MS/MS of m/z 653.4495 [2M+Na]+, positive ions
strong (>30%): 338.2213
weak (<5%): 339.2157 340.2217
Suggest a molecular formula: C19H29N3O. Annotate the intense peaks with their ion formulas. 338.2213 C19H29N3NaO+. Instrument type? Bruker timsTOF Pro 2. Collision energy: 20 eV. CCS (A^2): 257.9.
